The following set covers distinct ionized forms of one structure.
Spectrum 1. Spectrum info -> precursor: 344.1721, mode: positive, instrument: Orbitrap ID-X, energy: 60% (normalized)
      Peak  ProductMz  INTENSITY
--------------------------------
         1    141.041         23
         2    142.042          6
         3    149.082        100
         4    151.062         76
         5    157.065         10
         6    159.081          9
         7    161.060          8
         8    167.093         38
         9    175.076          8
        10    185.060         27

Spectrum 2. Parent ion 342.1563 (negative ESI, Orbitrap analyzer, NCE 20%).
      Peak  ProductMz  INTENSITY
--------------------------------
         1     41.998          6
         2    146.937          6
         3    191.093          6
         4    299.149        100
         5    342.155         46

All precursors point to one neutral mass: 343.1648 from 344.1721 as [M+H]+; 343.1636 from 342.1563 as [M-H]-.
Chemical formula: C17H21N5O3. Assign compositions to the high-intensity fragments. from the [M-H]- precursor, 299.149 C16H19N4O2-; 191.093 C9H11N4O-; 41.998 CNO-. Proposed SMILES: n1c(CCCO)nc2n1C(c1ccc(OC)cc1)C(C(N)=O)=C(C)N2.
